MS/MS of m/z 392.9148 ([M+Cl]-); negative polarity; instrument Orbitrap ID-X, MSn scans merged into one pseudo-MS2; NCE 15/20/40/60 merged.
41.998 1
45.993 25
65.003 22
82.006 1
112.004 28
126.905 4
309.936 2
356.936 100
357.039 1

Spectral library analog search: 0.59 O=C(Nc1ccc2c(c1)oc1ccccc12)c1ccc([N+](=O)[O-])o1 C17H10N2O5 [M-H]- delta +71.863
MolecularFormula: C11H7IN2O4
Peak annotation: 112.004 C4H2NO3-, 65.003 C4HO-, 45.993 NO2-
Moieties: amide, nitro, benzene ring, furan
Structure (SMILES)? O=C(Nc1ccc(I)cc1)c1ccc([N+](=O)[O-])o1
